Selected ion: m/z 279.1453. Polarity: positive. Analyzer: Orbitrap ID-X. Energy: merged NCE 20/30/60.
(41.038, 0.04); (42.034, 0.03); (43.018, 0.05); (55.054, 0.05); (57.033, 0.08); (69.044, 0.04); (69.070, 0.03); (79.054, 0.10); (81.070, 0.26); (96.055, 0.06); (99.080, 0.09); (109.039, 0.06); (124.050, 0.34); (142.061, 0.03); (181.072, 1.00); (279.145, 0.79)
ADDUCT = [M+H]+
FORMULA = C13H18N4O3
FRAGMENTS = 181.072 C7H9N4O2+, 99.080 C6H11O+, 81.070 C6H9+, 79.054 C6H7+, 57.033 C3H5O+, 55.054 C4H7+, 43.018 C2H3O+, 41.038 C3H5+
SMILES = Cn1c(=O)c2c(ncn2CC2CCCOC2)n(C)c1=O
